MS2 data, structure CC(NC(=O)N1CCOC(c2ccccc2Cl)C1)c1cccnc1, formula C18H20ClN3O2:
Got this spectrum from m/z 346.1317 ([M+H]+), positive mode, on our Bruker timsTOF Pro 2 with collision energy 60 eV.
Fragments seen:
149.0713 (100), 106.0653 (64), 79.0419 (55), 106.0528 (51), 134.0478 (34), 107.0729 (32), 130.0651 (6), 118.0652 (5), 78.0340 (4), 119.0721 (4), 77.0388 (3), 103.0543 (3), 144.0808 (3), 91.0540 (3), 125.0156 (3), 70.0292 (2)
CCS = 185.6
